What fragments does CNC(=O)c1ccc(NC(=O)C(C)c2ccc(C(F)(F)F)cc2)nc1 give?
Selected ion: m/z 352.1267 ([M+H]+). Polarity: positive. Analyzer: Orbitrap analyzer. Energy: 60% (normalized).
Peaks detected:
58.0286   7, 70.0285   3, 78.0336   5, 83.0601   5, 95.0601   16, 96.0442   7, 107.0602   2, 111.0551   7, 121.0395   10, 123.0551   16, 133.0446   74, 135.0551   20, 139.0501   2, 150.0660   2, 152.0817   100, 153.0509   71, 173.0574   40
